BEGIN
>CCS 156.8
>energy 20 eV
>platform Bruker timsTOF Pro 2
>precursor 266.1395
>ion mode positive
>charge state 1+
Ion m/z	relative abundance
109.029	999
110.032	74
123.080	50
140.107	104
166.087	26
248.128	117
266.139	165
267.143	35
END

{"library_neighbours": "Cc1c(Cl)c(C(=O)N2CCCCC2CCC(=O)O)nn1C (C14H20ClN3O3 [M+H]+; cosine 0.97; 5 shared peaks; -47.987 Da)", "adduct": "[M+H]+", "formula": "C14H19NO4", "fragments": "248.128 C14H18NO3+, 140.107 C8H14NO+, 123.080 C8H11O+, 109.029 C6H5O2+", "neutral_losses": "H2O (water) to 248.128", "smiles": "Cc1ccoc1C(=O)N1CCCCC1CCC(=O)O"}
